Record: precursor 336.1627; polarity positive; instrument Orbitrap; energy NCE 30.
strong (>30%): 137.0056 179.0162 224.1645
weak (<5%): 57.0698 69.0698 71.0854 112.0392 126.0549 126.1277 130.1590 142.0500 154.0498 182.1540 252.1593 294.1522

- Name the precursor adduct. [M+H]+
- Monoisotopic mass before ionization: 335.1555
- What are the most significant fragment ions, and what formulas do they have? 224.1645 C13H22NO2+; 179.0162 C9H7O2S+; 137.0056 C7H5OS+
- How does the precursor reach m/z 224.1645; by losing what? C5H4OS
- What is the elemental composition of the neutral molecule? C18H25NO3S
- RDB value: 7
- Detected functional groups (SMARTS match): lactam, ketone, thiophene
- What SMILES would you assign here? C1(C(C)=O)=C(O)C(=O)N(CC(CC)CCCC)C1c1cccs1
